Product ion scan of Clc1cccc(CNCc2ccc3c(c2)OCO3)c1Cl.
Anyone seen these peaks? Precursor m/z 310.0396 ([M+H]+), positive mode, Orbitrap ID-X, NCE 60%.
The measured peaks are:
major [above 30% of base peak]:
135.045
moderate [5-30%]:
95.049; 79.054
minor [below 5%]:
105.034; 77.039
